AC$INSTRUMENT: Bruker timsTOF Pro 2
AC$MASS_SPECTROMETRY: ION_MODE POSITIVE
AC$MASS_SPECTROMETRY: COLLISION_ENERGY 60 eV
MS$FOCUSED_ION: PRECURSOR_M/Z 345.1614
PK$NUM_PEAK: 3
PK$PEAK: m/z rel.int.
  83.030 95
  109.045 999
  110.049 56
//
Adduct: [M+H]+
Candidate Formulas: C13H29ClN2O4S (+1.4 ppm), C19H21FN2O3 (+1.5 ppm), C11H25FN4O5S (+3.4 ppm), C9H22F2N8O2S (-3.9 ppm), C16H31Cl2FS (+9.8 ppm); 63 CHNOPSFCl formulas within 10 ppm
Formula: C19H21FN2O3
Precursor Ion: C19H22FN2O3+
Smiles: c1ccc(F)c(COc2ncccc2C(=O)NC2CCCOCC2)c1
Name: 2-[(2-fluorophenyl)methoxy]-N-(oxepan-4-yl)pyridine-3-carboxamide
